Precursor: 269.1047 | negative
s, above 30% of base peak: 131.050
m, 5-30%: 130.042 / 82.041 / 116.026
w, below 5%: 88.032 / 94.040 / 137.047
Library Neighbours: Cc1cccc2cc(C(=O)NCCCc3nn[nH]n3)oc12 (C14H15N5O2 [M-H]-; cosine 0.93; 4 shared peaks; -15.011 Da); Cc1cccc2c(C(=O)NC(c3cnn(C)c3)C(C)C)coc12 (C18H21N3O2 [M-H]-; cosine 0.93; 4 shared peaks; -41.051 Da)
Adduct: [M-H]-
Formula: C14H14N4O2
Precursor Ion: C14H13N4O2-
Fragments: 131.050 C9H7O-, 88.032 C7H4-, 82.041 C3H4N3-
Smiles: Cc1ccc2oc(C(=O)NCCc3nnc[nH]3)cc2c1
Name: 5-methyl-N-[2-(4H-1,2,4-triazol-3-yl)ethyl]-1-benzofuran-2-carboxamide
Instrument: Bruker timsTOF Pro 2
Collision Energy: 60 eV
Ccs: 169.2
